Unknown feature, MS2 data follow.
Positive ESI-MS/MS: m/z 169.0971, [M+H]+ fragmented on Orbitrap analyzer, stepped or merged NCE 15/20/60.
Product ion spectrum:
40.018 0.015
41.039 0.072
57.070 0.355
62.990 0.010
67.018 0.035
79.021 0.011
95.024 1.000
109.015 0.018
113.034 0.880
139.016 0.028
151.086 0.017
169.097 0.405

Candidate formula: C8H12N2O2
Title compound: 1-ISOBUTYL-1H-PYRAZOLE-5-CARBOXYLIC ACID
Structural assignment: CC(C)Cn1nccc1C(=O)O
